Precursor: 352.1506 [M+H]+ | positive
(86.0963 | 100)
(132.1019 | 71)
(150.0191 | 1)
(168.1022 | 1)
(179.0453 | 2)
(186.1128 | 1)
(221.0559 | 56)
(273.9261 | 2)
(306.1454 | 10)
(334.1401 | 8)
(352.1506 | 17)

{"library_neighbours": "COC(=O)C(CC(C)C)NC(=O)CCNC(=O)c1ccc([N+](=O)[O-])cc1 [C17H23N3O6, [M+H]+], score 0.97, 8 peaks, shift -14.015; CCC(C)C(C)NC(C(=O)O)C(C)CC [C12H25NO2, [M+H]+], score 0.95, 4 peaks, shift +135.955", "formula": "C16H21N3O6", "precursor_ion": "C16H22N3O6+", "fragments": "334.1401 C16H20N3O5+, 306.1454 C15H20N3O4+, 221.0559 C10H9N2O4+, 132.1019 C6H14NO2+, 86.0963 C5H12N+", "rdbe": "8", "smiles": "CC(C)CC(NC(=O)CCNC(=O)c1ccc([N+](=O)[O-])cc1)C(=O)O", "instrument": "Orbitrap ID-X", "collision_energy": "NCE 15%"}
